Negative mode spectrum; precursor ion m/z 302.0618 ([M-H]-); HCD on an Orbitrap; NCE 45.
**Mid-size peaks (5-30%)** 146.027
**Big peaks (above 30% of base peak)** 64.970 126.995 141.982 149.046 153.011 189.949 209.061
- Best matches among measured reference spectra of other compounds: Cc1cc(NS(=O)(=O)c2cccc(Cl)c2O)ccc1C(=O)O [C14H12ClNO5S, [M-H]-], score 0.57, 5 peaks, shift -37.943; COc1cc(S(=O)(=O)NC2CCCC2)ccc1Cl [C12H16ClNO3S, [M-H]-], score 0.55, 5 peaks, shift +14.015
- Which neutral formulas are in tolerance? C11H20ClF2NS2 (-1.0 ppm), C13H18ClNO3S (-1.7 ppm), C14H10F5NO (+2.7 ppm), C10H13N3O8 (-3.9 ppm); 26 CHNOPSFCl formulas within 5 ppm
- What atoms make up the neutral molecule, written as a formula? C13H18ClNO3S
- Precursor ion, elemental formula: C13H17ClNO3S-
- Main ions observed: 189.949 C6H3ClO3S-; 153.011 C8H6ClO-; 146.027 C5H8NO2S-; 126.995 C6H4ClO-; 64.970 HO2S-
- What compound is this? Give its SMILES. c1(OCC)cc(S(=O)(=O)NC2CCCC2)ccc1Cl
